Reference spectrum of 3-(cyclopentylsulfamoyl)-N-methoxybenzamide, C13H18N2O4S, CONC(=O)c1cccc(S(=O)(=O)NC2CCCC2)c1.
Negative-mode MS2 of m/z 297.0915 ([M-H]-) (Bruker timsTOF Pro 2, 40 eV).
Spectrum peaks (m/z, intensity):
minor (0-5%) | 118.0322, 141.0013, 155.0038, 181.9932
moderate (5-30%) | 63.9629, 64.9699, 117.0457, 118.0288, 133.0405, 135.0304, 147.0351, 201.1027, 224.0758, 249.0670
major (30-100%) | 148.0439, 223.0675
